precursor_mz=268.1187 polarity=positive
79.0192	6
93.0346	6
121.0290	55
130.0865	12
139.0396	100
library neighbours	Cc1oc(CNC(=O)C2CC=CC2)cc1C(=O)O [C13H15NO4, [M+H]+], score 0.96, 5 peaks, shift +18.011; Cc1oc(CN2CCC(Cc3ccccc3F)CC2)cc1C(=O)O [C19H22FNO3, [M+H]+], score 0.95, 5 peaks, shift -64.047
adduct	[M+H]+
neutral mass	267.1107
formula	C13H17NO5
fragments	139.0396 C7H7O3+; 130.0865 C6H12NO2+; 121.0290 C7H5O2+; 93.0346 C6H5O+; 79.0192 C5H3O+
groups	carboxylic acid; amide; furan
smiles	C1CCOC1C(=O)N(C)Cc1cc(C(=O)O)c(C)o1
name	2-methyl-5-{[N-methyl-1-(oxolan-2-yl)formamido]methyl}furan-3-carboxylic acid
instrument	Bruker timsTOF Pro 2
collision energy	20/40/60 eV combined
ccs	161.7
